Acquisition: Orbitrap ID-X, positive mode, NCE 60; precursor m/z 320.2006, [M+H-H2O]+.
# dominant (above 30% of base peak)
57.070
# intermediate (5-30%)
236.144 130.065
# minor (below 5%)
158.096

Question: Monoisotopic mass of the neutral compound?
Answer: 337.2042
Question: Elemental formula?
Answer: C22H27NO2
Question: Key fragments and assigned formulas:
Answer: 236.144 C17H18N+; 158.096 C11H12N+; 57.070 C4H9+
Question: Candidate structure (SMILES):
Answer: CC(C)(C)C(=O)N1CCCC1C(O)(c1ccccc1)c1ccccc1
